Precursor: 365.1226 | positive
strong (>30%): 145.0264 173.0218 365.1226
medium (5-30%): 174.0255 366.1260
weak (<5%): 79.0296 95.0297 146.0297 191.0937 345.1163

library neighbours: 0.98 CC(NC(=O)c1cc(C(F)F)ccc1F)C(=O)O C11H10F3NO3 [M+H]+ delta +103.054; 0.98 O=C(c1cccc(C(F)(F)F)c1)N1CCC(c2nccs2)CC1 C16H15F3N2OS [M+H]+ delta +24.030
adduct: [M+H]+
formula: C17H15F3N4O2
fragments: 173.0218 C8H4F3O+, 145.0264 C7H4F3+
groups: amide; benzene ring; piperazine; trifluoromethyl
smiles: O=C(c1cccc(C(F)(F)F)c1)N1CCN(C(=O)c2cnccn2)CC1
instrument: Bruker timsTOF Pro 2
collision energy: 20/40/60 eV combined
ccs: 179.3
